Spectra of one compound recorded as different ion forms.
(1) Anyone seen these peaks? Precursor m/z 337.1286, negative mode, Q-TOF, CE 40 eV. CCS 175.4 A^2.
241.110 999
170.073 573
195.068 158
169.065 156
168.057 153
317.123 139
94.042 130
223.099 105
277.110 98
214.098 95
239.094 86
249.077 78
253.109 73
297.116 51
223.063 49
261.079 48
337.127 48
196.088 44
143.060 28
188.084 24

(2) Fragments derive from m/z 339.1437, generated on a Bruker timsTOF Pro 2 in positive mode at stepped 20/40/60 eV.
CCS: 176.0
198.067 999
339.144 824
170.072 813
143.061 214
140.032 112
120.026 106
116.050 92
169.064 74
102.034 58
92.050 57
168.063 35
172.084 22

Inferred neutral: 338.1359 from 337.1286 as [M-H]-; 338.1364 from 339.1437 as [M+H]+
What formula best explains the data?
C16H17F3N4O
Main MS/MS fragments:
from the [M+H]+ precursor, 198.067 C11H8N3O+, 170.072 C10H8N3+, 143.061 C9H7N2+, 140.032 C4H5F3NO+, 120.026 C4H4F2NO+
Candidate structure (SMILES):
CCN(CCC(F)(F)F)C(=O)c1cccc(Nc2cnccn2)c1
